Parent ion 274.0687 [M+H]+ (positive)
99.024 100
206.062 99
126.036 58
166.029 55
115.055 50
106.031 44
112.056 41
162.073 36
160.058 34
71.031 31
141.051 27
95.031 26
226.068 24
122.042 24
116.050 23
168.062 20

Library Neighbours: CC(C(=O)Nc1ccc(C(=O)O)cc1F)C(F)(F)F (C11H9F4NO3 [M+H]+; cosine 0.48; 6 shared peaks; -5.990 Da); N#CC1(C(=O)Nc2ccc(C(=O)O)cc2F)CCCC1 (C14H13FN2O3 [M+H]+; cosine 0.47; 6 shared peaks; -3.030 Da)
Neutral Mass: 273.0613
Candidate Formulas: C7H16NO8P (+0.3 ppm), C12H10F3NO3 (+0.5 ppm), C15H12FNOS (-3.4 ppm), C12H16ClNO2S (+8.8 ppm); 33 CHNOPSFCl formulas within 10 ppm
Formula: C12H10F3NO3
Fragments: 122.042 C4H6F2NO+, 112.056 C6H7FN+, 99.024 C5H4FO+, 71.031 C4H4F+
Smiles: O=C(O)c1ccc(NC(=O)C2CC(F)(F)C2)c(F)c1
Name: 4-(3,3-difluorocyclobutaneamido)-3-fluorobenzoic acid
Instrument: Bruker timsTOF Pro 2
Collision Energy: 40 eV
Ccs: 158.4
